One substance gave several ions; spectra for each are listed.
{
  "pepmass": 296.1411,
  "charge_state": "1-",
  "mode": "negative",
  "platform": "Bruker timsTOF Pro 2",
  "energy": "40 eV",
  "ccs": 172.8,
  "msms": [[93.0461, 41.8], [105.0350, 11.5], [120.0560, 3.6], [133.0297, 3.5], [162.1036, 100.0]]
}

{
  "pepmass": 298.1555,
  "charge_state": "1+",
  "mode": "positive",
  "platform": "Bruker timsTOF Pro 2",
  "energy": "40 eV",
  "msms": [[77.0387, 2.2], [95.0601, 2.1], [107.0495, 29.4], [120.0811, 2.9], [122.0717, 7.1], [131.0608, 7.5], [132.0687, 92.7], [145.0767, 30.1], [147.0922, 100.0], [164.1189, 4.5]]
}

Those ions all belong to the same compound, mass 297.1484 from 296.1411 as [M-H]-, 297.1482 from 298.1555 as [M+H]+.
1. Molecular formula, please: C17H19N3O2
2. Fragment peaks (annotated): from the [M-H]- precursor, 162.1036 C9H12N3-; 133.0297 C8H5O2-; 120.0560 C6H6N3-; 105.0350 C7H5O-; 93.0461 C5H5N2-
3. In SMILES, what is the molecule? Cc1ccnc(C(NC(=O)Cc2ccc(O)cc2)C2CC2)n1
